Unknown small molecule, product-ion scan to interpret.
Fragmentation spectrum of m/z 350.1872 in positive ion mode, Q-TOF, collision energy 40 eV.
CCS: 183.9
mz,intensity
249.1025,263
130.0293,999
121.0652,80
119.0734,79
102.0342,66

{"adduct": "[M+H]+", "neutral_mass": "349.1790", "precursor_ion": "C21H24N3O2+", "fragments": "249.1025 C16H13N2O+; 130.0293 C8H4NO+; 119.0734 C8H9N+; 102.0342 C7H4N+", "formula": "C21H23N3O2", "rdbe": "12", "groups": "amide; tertiary amine; nitrile; benzene ring; morpholine", "smiles": "CC1CN(Cc2cccc(CNC(=O)c3cccc(C#N)c3)c2)CCO1"}
